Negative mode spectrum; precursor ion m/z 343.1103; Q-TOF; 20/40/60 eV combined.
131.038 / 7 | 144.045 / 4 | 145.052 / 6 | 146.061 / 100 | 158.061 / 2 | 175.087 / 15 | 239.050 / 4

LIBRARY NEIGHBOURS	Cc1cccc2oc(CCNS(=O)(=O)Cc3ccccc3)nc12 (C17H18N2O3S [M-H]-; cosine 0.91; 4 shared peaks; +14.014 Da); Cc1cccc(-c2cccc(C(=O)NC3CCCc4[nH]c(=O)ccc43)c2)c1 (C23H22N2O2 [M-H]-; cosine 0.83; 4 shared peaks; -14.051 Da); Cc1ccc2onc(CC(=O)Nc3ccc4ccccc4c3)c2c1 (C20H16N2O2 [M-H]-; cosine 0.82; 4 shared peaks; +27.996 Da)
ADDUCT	[M-H]-
NEUTRAL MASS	344.1195
FORMULA	C18H20N2O3S
FRAGMENTS	175.087 C10H11N2O-; 146.061 C9H8NO-; 131.038 C8H5NO-
GROUPS	sulfonamide, benzene ring
SMILES	O=S(=O)(CCc1ccccc1)NCCc1nc2c(C)cccc2o1
